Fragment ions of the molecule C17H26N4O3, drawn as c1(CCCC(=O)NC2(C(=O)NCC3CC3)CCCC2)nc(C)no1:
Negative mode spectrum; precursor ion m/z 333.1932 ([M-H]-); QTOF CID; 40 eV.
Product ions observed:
BEGIN PEAKS
97.039  90
181.133  911
181.136  999
END PEAKS
CCS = 187.6
